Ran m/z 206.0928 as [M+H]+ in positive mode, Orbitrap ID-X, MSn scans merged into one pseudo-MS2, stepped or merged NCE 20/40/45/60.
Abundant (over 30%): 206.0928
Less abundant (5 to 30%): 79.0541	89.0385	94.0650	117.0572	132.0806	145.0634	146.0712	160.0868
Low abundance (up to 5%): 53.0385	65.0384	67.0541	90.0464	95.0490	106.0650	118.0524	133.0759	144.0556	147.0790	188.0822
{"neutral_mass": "205.0851", "precursor_ion": "C10H12N3O2+", "neutral_losses": "H2O (water) to 188.0822, CH2O2 (formic acid (or H2O + CO)) to 160.0868", "formula": "C10H11N3O2", "groups": "carboxylic acid, pyrazole, pyrimidine", "smiles": "CC(C)c1ccnc2cc(C(=O)O)nn12"}
